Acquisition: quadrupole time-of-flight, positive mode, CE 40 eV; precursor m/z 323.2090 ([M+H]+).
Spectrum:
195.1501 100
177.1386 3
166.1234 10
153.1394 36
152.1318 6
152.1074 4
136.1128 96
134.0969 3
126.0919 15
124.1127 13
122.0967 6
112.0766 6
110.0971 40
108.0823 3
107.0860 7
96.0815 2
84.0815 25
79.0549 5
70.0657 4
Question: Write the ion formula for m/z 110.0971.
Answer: C7H12N+
Question: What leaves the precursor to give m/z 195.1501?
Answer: C5H8N2O2
Question: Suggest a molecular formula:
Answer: C16H26N4O3
Question: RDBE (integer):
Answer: 6
Question: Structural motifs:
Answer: amide, methoxy, tertiary amine, pyrrolidine
Question: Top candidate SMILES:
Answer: COCCc1noc(CN2CCCC2C2CCCN2C(C)=O)n1
